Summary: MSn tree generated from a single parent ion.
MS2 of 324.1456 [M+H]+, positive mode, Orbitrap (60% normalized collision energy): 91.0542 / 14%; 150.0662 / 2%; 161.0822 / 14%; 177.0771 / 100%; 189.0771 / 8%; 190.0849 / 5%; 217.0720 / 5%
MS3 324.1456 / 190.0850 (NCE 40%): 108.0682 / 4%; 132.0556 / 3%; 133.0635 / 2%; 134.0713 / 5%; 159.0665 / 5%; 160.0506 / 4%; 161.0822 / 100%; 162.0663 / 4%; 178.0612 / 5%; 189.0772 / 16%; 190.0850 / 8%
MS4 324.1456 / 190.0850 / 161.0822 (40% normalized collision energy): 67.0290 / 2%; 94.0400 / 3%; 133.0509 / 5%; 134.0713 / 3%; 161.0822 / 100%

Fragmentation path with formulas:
C17H18N5O2+, minus C8H8NO gives C9H10N4O+, minus CHO gives C8H9N4+
Neutral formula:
C17H17N5O2
Molecular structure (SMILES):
O=C(Cn1cnc2nc3n(c2c1=O)CCC3)NCc1ccccc1
What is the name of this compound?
N-benzyl-2-(4-oxo-4,6,7,8-tetrahydro-3H-pyrrolo[2,1-f]purin-3-yl)acetamide
